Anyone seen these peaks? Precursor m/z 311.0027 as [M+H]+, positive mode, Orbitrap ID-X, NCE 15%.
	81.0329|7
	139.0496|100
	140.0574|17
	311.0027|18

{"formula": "C12H11BrN2O3", "precursor_ion": "C12H12BrN2O3+", "smiles": "NNC(=O)c1ccc(COc2ccccc2Br)o1"}
